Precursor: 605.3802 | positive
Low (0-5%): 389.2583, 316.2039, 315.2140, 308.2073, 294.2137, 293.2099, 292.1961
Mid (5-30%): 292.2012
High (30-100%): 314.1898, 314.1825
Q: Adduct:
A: [2M+Na]+
Q: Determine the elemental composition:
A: C16H25N3O2
Q: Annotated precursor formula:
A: C32H50N6NaO4+
Q: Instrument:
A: Bruker timsTOF Pro 2
Q: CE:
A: 40 eV
Q: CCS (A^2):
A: 244.9
